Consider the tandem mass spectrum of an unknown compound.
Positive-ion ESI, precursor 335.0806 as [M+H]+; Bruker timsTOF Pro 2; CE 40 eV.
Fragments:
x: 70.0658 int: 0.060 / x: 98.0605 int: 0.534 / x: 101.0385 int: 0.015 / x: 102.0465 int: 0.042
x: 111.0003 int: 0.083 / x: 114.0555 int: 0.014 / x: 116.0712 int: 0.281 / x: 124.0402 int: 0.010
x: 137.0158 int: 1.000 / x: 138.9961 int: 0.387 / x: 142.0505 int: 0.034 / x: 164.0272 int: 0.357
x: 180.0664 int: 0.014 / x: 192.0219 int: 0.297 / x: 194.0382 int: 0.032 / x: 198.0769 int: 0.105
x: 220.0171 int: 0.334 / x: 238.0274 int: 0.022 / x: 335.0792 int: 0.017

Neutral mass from [M+H]+: 335.0806 - 1.0073 = 334.0733 Da.
Formula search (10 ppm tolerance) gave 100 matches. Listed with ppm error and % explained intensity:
C12H16FN2O6P +1.0 ppm, 91%
C9H15ClN8O2S +1.8 ppm, 100%
C14H12ClFN6O -3.6 ppm, 99%
C16H15ClN2O4 +3.9 ppm, 100%
Fragment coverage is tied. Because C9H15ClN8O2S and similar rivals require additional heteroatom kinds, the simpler C16H15ClN2O4 is chosen (+3.9 ppm; RDBE 10).
Major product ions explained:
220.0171 C11H7ClNO2+, loss of C5H9NO2
192.0219 C10H7ClNO+, loss of C6H9NO3
164.0272 C9H7ClN+, loss of C7H9NO4
116.0712 C5H10NO2+, loss of C11H6ClNO2
98.0605 C5H8NO+, loss of C11H8ClNO3
Q: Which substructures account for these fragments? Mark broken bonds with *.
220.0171 *C(=O)Cc1coc(-c2ccc(Cl)cc2)n1
192.0219 *Cc1coc(-c2ccc(Cl)cc2)n1
116.0712 *N1CCC(C(=O)O)C1
Output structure O=C(O)C1CCN(C(=O)Cc2coc(-c3ccc(Cl)cc3)n2)C1, formula C16H15ClN2O4.
